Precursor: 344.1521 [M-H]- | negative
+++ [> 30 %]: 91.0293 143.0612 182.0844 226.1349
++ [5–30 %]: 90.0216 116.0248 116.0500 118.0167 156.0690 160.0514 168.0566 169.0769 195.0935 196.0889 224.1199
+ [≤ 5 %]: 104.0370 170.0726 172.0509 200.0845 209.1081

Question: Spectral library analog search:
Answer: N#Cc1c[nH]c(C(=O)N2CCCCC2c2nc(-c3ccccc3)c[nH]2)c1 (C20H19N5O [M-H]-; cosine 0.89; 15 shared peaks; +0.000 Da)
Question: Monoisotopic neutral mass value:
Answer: 345.1590
Question: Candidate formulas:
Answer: C20H19N5O (+1.2 ppm), C17H25F2NO2S (+5.7 ppm), C12H20FN7O4 (+9.5 ppm); 47 CHNOPSFCl formulas within 10 ppm
Question: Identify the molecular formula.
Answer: C20H19N5O
Question: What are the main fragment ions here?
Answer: 226.1349 C14H16N3-; 182.0844 C12H10N2-; 143.0612 C9H7N2-; 116.0500 C8H6N-; 91.0293 C5H3N2-
Question: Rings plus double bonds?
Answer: 14
Question: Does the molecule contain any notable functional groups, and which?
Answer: amide; nitrile; benzene ring; piperidine; imidazole
Question: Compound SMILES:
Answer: N#Cc1cc(C(=O)N2CCCCC2c2nc(-c3ccccc3)c[nH]2)c[nH]1
Question: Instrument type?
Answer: Bruker timsTOF Pro 2
Question: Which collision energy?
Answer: 60 eV
Question: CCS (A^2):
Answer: 203.6
